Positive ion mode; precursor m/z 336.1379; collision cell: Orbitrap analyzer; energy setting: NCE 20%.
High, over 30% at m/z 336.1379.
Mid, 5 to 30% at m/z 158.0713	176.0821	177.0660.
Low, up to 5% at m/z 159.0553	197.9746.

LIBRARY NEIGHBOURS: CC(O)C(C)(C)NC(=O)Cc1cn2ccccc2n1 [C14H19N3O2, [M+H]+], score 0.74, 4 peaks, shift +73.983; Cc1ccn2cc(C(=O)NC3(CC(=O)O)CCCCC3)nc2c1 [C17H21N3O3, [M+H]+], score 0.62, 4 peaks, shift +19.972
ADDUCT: [M+H]+
FORMULA: C16H21N3O3S
GROUPS: amide, sulfonamide, benzene ring, imidazole
SMILES: Cn1cnc2cc(C(=O)NS(=O)(=O)CC3CCCCC3)ccc21
